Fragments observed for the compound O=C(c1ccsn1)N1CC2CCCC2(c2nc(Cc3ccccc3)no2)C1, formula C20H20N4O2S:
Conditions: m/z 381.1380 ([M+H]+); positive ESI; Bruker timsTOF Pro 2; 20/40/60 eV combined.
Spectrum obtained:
m/z|height|Ion
381.1389|100|C20H21N4O2S+
111.9859|59|C4H2NOS+
221.0753|30|C11H13N2OS+
91.0548|16|C7H7+
83.9907|9|C3H2NS+
CCS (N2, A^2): 182.1
